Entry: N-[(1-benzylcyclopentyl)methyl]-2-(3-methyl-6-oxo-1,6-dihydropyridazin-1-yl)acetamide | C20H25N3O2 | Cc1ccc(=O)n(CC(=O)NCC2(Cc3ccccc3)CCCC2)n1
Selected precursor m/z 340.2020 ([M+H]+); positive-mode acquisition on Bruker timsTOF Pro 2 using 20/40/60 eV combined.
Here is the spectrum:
91.0550 9
95.0611 10
105.0456 5
123.0562 100
151.0510 65
190.1598 20
340.2017 5
